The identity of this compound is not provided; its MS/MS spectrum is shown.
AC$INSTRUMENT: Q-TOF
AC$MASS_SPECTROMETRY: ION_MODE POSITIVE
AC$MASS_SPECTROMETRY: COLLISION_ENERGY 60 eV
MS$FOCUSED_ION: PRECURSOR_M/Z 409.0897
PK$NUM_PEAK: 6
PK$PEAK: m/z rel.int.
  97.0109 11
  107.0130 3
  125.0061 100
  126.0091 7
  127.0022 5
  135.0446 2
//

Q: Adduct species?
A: [M+H]+
Q: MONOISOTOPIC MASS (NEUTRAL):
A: 408.0814
Q: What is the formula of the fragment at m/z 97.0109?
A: C5H5S+
Q: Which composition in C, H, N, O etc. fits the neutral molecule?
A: C18H20N2O5S2
Q: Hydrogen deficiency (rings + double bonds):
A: 10
Q: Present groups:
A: amide, sulfonamide, benzene ring, piperazine, thiophene
Q: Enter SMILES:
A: Cc1ccsc1C(=O)N1CCN(S(=O)(=O)c2ccc3c(c2)OCCO3)CC1
